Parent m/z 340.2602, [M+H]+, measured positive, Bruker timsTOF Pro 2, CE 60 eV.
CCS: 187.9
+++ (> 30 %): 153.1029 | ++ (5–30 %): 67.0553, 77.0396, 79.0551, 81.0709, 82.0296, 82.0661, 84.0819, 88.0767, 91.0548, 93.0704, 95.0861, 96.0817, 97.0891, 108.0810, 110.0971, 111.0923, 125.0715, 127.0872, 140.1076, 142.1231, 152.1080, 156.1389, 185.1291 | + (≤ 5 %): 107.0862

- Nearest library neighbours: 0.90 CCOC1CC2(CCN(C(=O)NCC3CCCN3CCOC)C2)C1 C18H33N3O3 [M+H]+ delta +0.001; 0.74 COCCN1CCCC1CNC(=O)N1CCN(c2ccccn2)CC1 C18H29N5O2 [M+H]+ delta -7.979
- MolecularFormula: C18H33N3O3
- Elucidated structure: COCCN1CCCC1CNC(=O)N1CCC2(CCOCC2)CC1
- Substance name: N-{[1-(2-methoxyethyl)pyrrolidin-2-yl]methyl}-3-oxa-9-azaspiro[5.5]undecane-9-carboxamide
